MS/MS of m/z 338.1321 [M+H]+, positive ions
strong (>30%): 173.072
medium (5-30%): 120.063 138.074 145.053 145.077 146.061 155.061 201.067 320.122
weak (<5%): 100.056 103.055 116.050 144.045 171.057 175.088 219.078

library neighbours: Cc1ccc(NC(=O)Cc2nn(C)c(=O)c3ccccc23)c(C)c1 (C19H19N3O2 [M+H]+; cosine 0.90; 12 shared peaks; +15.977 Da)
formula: C16H17F2N3O3
fragments: 320.122 C16H16F2N3O2+; 146.061 C6H9FNO2+; 145.053 C6H8FNO2+; 144.045 C6H7FNO2+; 138.074 C5H10F2NO+; 120.063 C5H8F2N+
smiles: Cn1nc(CC(=O)N2CC(F)(F)CC2CO)c2ccccc2c1=O
name: 4-{2-[4,4-difluoro-2-(hydroxymethyl)pyrrolidin-1-yl]-2-oxoethyl}-2-methyl-1,2-dihydrophthalazin-1-one
instrument: Bruker timsTOF Pro 2
collision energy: 40 eV
ccs: 175.2
